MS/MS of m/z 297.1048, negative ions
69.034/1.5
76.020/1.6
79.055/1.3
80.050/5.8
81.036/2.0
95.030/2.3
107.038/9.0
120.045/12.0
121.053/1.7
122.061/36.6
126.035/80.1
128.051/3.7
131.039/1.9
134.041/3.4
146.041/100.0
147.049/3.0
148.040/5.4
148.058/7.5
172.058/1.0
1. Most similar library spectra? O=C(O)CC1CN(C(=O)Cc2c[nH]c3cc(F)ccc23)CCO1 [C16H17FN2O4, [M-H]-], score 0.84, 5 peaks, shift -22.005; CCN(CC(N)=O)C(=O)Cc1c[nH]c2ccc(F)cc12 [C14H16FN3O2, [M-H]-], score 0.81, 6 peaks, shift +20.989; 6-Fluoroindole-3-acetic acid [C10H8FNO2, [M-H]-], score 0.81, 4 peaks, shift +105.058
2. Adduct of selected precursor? [M-H]-
3. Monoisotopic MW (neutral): 298.1118
4. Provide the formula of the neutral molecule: C17H15FN2O2
5. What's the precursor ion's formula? C17H14FN2O2-
6. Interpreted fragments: 146.041 C9H5FN-; 126.035 C9H4N-; 122.061 C7H8NO-
7. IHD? 11
8. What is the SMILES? Cc1ccc(NC(=O)Cc2c[nH]c3cc(F)ccc23)cc1O
9. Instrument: Bruker timsTOF Pro 2
10. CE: 60 eV
11. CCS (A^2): 172.2
